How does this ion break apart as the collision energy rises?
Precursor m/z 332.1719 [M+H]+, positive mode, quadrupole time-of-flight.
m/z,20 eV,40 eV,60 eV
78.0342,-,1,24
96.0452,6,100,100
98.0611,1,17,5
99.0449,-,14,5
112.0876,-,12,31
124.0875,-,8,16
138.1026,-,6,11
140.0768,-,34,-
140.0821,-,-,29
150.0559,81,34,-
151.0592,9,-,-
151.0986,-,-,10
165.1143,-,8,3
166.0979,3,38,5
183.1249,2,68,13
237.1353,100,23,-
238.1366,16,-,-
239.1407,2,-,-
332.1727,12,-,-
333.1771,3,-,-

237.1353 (C11H17N4O2+) dominates at low energy and 96.0452 (C5H6NO+) at high energy.
Key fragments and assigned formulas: 237.1353 C11H17N4O2+; 183.1249 C8H15N4O+; 166.0979 C8H12N3O+; 151.0986 C7H11N4+; 150.0559 C8H8NO2+; 140.0821 C6H10N3O+; 138.1026 C7H12N3+; 124.0875 C6H10N3+. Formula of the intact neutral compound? C16H21N5O3. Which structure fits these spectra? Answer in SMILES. C(C)c1n[nH]c(C2CN(C(=O)CCn3ccccc3=O)CCO2)n1. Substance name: 1-{3-[2-(3-ethyl-1H-1,2,4-triazol-5-yl)morpholin-4-yl]-3-oxopropyl}-1,2-dihydropyridin-2-one.
